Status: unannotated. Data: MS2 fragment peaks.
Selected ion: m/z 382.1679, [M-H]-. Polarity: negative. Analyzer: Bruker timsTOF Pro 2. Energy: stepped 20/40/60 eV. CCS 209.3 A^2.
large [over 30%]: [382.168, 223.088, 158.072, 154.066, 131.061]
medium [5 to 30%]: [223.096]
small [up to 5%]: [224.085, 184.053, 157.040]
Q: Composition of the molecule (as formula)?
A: C23H21N5O
Q: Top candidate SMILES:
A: CC(NC(=O)Nc1cnn(-c2ccccc2)c1)c1ccc(-c2ccncc2)cc1
